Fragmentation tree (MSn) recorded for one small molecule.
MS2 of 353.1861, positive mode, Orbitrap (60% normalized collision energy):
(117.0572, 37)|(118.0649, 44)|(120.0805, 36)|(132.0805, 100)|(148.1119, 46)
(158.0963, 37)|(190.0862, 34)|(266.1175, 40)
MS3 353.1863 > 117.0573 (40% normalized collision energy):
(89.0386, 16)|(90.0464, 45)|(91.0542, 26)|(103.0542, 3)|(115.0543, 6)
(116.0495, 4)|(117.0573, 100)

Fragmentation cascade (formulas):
C21H25N2O3+ -(C13H18NO3)-> C8H7N+
1. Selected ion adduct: [M+H]+
2. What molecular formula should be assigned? C21H24N2O3
3. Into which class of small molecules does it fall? Organoheterocyclic compounds > Quinolines and derivatives > Aminoquinolines and derivatives
4. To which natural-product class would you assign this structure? Alkaloids; Tryptophan alkaloids; Aspidosperma type
5. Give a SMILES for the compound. c12cc(OC)c(OC)cc1N1C(=O)CC34C=CCN5CCC2C(CC3)C514
6. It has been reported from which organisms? Schizozygia coffaeoides
